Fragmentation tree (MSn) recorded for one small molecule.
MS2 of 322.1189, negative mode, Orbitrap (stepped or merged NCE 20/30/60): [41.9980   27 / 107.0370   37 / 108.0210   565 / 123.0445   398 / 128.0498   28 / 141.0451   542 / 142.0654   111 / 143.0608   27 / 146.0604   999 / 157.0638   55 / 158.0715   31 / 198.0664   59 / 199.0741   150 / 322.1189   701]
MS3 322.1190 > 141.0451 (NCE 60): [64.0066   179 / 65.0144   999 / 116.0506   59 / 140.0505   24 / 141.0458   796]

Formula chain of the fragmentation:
C18H16N3O3- -(C9H11NO3)-> C9H5N2-
1. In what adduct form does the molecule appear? [M-H]-
2. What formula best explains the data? C18H17N3O3
3. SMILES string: COc1ccccc1OCC(=O)NN=Cc1c[nH]c2ccccc12
4. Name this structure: N'-[(E)-1H-indol-3-ylmethylidene]-2-(2-methoxyphenoxy)acetohydrazide
